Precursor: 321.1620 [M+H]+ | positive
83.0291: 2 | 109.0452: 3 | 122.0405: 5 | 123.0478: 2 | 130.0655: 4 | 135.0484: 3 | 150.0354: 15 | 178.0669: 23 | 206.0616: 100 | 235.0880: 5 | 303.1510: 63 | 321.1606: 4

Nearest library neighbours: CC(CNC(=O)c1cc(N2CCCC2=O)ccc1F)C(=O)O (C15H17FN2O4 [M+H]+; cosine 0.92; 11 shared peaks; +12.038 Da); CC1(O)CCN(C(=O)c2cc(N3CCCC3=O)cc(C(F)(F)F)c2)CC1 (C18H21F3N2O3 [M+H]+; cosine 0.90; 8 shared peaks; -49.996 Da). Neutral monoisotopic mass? 320.1536. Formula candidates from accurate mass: C10H21FN8OS (+1.3 ppm), C17H21FN2O3 (+3.4 ppm), C17H21F5 (-5.1 ppm); 36 CHNOPSFCl formulas within 10 ppm. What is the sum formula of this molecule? C17H21FN2O3. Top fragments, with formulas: 303.1510 C17H20FN2O2+, 235.0880 C12H12FN2O2+, 206.0616 C11H9FNO2+, 178.0669 C10H9FNO+, 150.0354 C8H5FNO+, 130.0655 C9H8N+, 122.0405 C7H5FN+, 109.0452 C7H6F+. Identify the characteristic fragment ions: 109.0452 = fluorobenzyl. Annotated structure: CC1(O)CCN(C(=O)c2cc(N3CCCC3=O)ccc2F)CC1. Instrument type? Bruker timsTOF Pro 2. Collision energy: stepped 20/40/60 eV. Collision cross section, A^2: 174.9.
